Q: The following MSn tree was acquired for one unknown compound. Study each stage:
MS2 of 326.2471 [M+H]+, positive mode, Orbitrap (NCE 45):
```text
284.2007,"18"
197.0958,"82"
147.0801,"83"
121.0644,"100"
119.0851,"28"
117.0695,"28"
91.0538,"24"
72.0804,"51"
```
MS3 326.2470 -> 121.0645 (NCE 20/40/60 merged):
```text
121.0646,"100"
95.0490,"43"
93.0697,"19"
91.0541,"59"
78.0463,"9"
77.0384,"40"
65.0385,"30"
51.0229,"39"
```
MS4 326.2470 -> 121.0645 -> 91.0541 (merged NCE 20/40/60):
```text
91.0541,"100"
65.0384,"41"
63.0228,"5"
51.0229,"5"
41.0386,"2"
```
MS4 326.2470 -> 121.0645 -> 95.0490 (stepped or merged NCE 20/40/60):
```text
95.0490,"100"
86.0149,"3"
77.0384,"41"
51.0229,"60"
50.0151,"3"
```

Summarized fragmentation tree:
C22H32NO+ -(C14H23N)-> C8H9O+ -(CH2O)-> C7H7+
C22H32NO+ -(C14H23N)-> C8H9O+ -(C2H2)-> C6H7O+
1. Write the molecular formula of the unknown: C22H31NO
2. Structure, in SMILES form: Cc1ccc(O)c(C(CCN(C(C)C)C(C)C)c2ccccc2)c1
3. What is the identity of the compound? tolterodine
